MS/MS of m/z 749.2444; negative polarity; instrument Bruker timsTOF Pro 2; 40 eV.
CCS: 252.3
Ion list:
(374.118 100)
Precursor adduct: [2M-H]-. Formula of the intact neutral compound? C18H21N3O4S. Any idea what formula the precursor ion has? C36H41N6O8S2-.
